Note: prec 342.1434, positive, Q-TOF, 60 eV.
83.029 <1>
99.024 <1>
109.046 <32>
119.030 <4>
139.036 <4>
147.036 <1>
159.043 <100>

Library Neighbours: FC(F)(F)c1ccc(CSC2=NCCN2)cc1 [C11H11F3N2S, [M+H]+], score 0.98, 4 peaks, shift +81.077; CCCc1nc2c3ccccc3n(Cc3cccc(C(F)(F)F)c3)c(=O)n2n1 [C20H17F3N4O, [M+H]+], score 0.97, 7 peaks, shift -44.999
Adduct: [M+H]+
Neutral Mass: 341.1351
Formula: C16H18F3N3O2
Fragments: 159.043 C8H6F3+
Smiles: Cn1cc(OC2CN(Cc3cccc(C(F)(F)F)c3)CC2O)cn1
